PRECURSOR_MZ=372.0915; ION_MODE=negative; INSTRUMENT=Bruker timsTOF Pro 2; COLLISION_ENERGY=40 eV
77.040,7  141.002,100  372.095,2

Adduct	[M-H]-
Formula	C19H19NO5S
Precursor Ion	C19H18NO5S-
Fragments	141.002 C6H5O2S-; 77.040 C6H5-
Smiles	O=C(O)C1CCN(C(=O)c2ccccc2CS(=O)(=O)c2ccccc2)C1
